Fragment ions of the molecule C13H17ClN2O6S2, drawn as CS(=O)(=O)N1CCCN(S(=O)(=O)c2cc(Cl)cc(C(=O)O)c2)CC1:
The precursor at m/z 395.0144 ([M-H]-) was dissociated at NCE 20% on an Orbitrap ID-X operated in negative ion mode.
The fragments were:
78.985;67 (CH3O2S-),120.012;62 (C3H6NO2S-),174.962;248 (C6H4ClO2S-),215.988;226 (C8H7ClNO2S-),273.046;1000 (C11H14ClN2O2S-),351.024;466 (C12H16ClN2O4S2-),395.014;399 (C13H16ClN2O6S2-)
